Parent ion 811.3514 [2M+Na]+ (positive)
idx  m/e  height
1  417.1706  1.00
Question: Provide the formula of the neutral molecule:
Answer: C22H23FN4O2
Question: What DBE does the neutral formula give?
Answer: 13
Question: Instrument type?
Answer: Bruker timsTOF Pro 2
Question: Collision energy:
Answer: stepped 20/40/60 eV
Question: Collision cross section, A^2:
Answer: 274.5
